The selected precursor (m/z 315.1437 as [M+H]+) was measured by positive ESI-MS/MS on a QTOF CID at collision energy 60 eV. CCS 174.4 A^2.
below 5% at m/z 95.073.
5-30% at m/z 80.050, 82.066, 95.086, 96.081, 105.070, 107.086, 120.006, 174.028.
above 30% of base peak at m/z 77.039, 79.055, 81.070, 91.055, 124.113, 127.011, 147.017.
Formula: C14H17F3N4O
Smiles: NC1CC12CCC(NC(=O)c1cc(C(F)(F)F)ncn1)CC2
Name: N-{1-aminospiro[2.5]octan-6-yl}-6-(trifluoromethyl)pyrimidine-4-carboxamide
